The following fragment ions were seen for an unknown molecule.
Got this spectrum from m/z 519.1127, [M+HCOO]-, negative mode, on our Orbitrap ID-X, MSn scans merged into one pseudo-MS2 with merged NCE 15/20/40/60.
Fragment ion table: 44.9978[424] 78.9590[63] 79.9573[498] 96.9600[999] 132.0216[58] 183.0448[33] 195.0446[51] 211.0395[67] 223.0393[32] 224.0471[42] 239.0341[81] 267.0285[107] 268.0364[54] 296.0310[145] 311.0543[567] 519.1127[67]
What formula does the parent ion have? C24H23O13-. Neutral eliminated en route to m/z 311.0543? C7H12O7. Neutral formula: C23H22O11. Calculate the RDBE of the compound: 13. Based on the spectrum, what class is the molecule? Isoflavonoid O-glycosides. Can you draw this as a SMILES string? COc1c2c(cc3occ(-c4ccc(OC5OC(CO)C(O)C(O)C5O)cc4)c(=O)c13)OCO2. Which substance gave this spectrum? 5-Methoxy-4'-(beta-D-glucopyranosyloxy)-6,7-(methylenedioxy)isoflavone.
